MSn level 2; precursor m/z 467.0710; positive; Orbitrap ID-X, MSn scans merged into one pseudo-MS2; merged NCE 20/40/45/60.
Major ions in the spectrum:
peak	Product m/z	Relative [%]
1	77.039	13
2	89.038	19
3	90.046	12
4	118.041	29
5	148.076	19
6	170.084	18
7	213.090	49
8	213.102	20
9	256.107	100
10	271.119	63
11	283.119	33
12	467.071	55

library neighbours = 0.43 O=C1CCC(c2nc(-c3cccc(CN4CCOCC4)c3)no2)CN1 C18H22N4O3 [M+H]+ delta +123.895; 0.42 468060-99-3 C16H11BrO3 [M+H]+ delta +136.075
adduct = [M+H]+
neutral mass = 466.0641
formula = C22H19BrN4O3
groups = ketone; methoxy; benzene ring; pyrazole; aryl bromide
smiles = COc1cccc(-n2nc3c(=O)n(CC(=O)c4ccc(Br)cc4)nc(C)c3c2C)c1
